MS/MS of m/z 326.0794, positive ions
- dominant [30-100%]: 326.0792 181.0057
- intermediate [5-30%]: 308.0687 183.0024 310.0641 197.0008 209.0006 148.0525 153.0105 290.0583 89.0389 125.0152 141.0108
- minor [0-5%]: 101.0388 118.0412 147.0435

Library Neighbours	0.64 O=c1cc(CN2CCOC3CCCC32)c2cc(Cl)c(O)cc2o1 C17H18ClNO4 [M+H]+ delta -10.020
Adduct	[M+H]+
Formula	C15H16ClNO5
Fragments	308.0687 C15H15ClNO4+, 209.0006 C10H6ClO3+, 197.0008 C9H6ClO3+, 181.0057 C9H6ClO2+, 153.0105 C8H6ClO+
Smiles	O=c1cc(CN2CC(O)CC2CO)c2cc(Cl)c(O)cc2o1
Instrument	Bruker timsTOF Pro 2
Collision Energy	stepped 20/40/60 eV
Ccs	173.9
